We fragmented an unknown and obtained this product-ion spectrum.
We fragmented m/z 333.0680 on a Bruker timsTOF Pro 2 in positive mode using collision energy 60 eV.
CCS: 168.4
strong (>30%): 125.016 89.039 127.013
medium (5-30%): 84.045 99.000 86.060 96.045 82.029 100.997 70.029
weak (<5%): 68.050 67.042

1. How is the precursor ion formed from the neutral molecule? [M+H]+
2. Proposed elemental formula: C13H17ClN2O4S
3. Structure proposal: c1(C)c(Cl)cccc1S(=O)(=O)N1CCOC(C(=O)NC)C1
